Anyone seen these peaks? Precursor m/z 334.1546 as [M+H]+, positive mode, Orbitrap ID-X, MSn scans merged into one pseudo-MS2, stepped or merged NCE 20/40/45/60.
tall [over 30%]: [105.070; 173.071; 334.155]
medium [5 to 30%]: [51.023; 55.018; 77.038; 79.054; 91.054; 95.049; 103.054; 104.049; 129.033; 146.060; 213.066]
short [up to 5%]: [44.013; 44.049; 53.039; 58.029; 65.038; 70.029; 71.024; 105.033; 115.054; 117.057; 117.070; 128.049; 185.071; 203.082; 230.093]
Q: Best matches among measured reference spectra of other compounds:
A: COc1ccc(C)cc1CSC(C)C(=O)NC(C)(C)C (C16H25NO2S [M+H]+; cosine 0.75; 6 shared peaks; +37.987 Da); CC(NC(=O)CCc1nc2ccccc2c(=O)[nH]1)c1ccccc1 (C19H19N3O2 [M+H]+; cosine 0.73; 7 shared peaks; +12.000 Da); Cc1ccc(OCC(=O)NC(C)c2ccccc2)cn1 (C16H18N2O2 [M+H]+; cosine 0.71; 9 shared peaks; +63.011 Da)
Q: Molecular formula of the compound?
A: C20H19N3O2
Q: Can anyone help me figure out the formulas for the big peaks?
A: 173.071 C10H9N2O+, 146.060 C9H8NO+, 105.070 C8H9+, 103.054 C8H7+, 77.038 C6H5+
Q: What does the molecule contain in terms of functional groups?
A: amide, benzene ring, pyrimidine
Q: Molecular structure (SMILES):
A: CC(NC(=O)Cn1cnc(-c2ccccc2)cc1=O)c1ccccc1
